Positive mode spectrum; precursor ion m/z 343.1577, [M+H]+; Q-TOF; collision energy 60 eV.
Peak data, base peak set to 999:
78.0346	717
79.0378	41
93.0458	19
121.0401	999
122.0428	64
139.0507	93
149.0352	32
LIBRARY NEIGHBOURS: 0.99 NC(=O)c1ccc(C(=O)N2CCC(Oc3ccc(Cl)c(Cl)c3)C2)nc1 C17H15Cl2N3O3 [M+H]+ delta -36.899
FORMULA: C18H19FN4O2
FRAGMENTS: 149.0352 C7H5N2O2+; 121.0401 C6H5N2O+
SMILES: NC(=O)c1ccc(C(=O)N2CCC(Nc3ccccc3F)CC2)nc1
